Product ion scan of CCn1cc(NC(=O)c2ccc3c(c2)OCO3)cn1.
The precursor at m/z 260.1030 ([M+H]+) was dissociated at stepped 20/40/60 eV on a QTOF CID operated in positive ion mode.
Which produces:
# DOMINANT
121.0288 [C7H5O2+] 149.0239 [C8H5O3+] 260.1035 [C13H14N3O3+]
# INTERMEDIATE
65.0387 [C5H5+] 110.0715 [C5H8N3+]
# MINOR
123.0430 [C7H7O2+] 138.0664 [C6H8N3O+]
Ion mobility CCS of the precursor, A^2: 163.2
